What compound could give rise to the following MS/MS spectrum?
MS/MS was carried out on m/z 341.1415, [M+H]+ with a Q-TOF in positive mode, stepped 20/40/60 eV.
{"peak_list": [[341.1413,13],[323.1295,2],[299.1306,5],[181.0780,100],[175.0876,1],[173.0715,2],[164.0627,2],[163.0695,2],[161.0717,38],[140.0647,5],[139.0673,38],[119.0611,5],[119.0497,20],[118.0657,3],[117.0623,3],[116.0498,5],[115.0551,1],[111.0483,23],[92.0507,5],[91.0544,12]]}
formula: C18H17FN4O2
name: N-[4-fluoro-3-({[5-(2-methylphenyl)-1,3,4-oxadiazol-2-yl]methyl}amino)phenyl]acetamide
smiles: CC(=O)Nc1ccc(F)c(NCc2nnc(-c3ccccc3C)o2)c1
